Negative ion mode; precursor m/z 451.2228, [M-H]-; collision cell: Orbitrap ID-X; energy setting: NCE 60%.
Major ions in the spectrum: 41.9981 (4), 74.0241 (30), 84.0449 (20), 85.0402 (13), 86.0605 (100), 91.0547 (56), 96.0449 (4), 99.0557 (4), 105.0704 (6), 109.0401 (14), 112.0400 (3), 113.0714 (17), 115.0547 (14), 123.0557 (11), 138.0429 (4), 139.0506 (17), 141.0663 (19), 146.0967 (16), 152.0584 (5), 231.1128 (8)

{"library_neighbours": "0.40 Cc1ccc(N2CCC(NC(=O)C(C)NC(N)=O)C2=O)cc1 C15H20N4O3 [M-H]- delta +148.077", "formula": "C26H32N2O5", "fragments": "141.0663 C6H9N2O2-, 91.0547 C7H7-, 86.0605 C4H8NO-, 84.0449 C4H6NO-, 74.0241 C2H4NO2-", "diagnostic_ions": "74.0241 = glycinate", "class": "Peptidomimetics / Peptoid-peptide hybrids", "groups": "carboxylic acid, ester, amide, secondary amine, benzene ring", "smiles": "CCOC(=O)C(CCc1ccccc1)NC(C)C(=O)N(CC(=O)O)C1Cc2ccccc2C1", "name": "Delapril"}
